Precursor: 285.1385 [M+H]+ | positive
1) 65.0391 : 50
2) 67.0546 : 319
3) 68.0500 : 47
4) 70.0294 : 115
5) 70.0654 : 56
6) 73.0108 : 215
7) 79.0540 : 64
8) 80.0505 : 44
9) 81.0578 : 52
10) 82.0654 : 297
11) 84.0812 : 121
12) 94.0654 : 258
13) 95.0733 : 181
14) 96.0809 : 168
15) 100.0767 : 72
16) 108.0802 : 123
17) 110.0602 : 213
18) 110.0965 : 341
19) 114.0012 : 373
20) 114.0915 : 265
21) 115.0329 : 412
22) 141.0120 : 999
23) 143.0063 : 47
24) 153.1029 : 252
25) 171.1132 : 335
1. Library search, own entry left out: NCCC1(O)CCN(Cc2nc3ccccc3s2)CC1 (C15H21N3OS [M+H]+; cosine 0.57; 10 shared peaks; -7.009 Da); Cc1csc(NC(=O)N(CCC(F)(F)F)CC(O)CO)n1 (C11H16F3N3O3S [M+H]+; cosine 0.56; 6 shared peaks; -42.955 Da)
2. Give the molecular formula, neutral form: C12H20N4O2S
3. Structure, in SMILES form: Cc1csc(NC(=O)NCC2(O)CCN(C)CC2)n1
4. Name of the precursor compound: 1-[(4-hydroxy-1-methylpiperidin-4-yl)methyl]-3-(4-methyl-1,3-thiazol-2-yl)urea
5. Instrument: Bruker timsTOF Pro 2
6. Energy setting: 60 eV
7. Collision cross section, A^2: 168.5
